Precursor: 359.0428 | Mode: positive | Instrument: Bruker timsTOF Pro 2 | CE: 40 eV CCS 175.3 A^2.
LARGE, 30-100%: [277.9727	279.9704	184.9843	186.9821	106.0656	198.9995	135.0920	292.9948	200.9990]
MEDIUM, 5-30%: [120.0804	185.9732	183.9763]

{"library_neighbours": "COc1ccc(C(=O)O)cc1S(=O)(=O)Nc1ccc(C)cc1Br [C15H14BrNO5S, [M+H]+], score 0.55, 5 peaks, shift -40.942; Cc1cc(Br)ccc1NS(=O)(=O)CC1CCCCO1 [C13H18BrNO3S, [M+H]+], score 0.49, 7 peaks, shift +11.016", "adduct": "[M+H]+", "formula": "C14H19BrN2O2S", "groups": "aniline nitrogen; sulfonamide; benzene ring; aryl bromide; alkyne", "smiles": "C#CC(C)(C)N(C)S(=O)(=O)c1cc(N(C)C)ccc1Br", "name": "2-bromo-5-(dimethylamino)-N-methyl-N-(2-methylbut-3-yn-2-yl)benzene-1-sulfonamide"}
